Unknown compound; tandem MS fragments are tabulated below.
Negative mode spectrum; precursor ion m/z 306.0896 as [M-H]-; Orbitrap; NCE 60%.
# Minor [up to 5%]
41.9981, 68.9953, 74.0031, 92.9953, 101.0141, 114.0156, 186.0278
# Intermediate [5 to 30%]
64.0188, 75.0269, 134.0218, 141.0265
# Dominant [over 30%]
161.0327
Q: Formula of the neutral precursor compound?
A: C12H16F3N3OS
Q: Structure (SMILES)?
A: CC(C)SCCNC(=O)Nc1cc(C(F)(F)F)ccn1
